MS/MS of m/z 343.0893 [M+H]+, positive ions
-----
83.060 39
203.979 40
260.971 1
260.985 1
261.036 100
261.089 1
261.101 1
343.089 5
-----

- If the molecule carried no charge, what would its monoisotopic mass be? 342.0820
- MolecularFormula: C13H18N4O3S2
- Please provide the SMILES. Cc1cc(S(N)(=O)=O)sc1C(=O)NCCCn1ccnc1C
- Instrument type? Orbitrap ID-X
- CE: NCE 30%
